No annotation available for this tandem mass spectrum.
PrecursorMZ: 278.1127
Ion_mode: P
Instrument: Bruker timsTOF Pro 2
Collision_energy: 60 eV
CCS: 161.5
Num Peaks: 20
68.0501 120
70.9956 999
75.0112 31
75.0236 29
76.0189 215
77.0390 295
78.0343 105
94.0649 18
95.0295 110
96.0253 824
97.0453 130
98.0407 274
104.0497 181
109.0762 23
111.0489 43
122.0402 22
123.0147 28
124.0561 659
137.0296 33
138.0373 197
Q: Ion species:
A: [M+H]+
Q: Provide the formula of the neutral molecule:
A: C14H16FN3S
Q: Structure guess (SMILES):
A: CC(NCc1csc(C2CC2)n1)c1cncc(F)c1
Q: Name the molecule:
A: [(2-cyclopropyl-1,3-thiazol-4-yl)methyl][(1S)-1-(5-fluoropyridin-3-yl)ethyl]amine
